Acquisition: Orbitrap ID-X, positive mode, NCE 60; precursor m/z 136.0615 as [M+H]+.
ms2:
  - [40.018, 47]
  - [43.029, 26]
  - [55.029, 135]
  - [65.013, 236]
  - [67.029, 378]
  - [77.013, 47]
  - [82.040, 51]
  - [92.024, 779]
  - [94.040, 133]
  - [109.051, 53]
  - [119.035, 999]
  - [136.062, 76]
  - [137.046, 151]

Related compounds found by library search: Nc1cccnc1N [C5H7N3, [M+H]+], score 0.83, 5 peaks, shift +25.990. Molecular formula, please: C5H5N5. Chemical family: Imidazopyrimidines / Purines and purine derivatives. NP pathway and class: Alkaloids / Pseudoalkaloids. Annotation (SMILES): Nc1ncnc2nc[nH]c12. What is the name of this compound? adenine. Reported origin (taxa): Homo sapiens, Escherichia coli, among others.
